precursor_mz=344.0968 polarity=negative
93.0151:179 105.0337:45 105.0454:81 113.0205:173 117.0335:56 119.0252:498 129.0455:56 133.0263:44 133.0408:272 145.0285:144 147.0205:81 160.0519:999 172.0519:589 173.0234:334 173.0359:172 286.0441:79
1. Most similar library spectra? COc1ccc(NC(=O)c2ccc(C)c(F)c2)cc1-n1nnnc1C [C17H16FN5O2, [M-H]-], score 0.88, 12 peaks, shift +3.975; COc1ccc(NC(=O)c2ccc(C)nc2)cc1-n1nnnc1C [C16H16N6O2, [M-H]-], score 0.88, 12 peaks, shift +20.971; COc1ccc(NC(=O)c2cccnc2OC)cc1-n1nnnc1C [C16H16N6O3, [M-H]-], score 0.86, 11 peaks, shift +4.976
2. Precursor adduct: [M-H]-
3. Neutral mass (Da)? 345.1037
4. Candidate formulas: C16H13F2N5O2 (+1.0 ppm), C19H12FN5O (+4.3 ppm), C11H11F4N9 (-9.5 ppm); 75 CHNOPSFCl formulas within 10 ppm
5. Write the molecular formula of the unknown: C16H13F2N5O2
6. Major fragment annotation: 172.0519 C9H6N3O-, 160.0519 C8H6N3O-, 113.0205 C6H3F2-, 105.0337 C7H5O-, 93.0151 C6H2F-
7. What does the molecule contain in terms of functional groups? amide, methoxy, benzene ring, aryl fluoride
8. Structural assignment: COc1ccc(NC(=O)c2ccc(F)c(F)c2)cc1-n1nnnc1C
9. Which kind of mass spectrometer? Bruker timsTOF Pro 2
10. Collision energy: 60 eV
11. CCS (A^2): 179.5
